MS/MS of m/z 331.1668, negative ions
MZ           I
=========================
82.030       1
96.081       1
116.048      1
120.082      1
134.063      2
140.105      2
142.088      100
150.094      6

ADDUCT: [M-H]-
CANDIDATE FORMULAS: C18H24N2O4 (+1.4 ppm), C13H24F4N2O3 (+5.3 ppm), C8H26Cl2N10 (+6.6 ppm), C17H27F2O2P (+7.2 ppm); 34 CHNOPSFCl formulas within 10 ppm
FORMULA: C18H24N2O4
SMILES: Cc1ccccc1C(=O)NCCC(=O)NC1(C(=O)O)CCCCC1
INSTRUMENT: Bruker timsTOF Pro 2
COLLISION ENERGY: 60 eV
CCS: 182.8
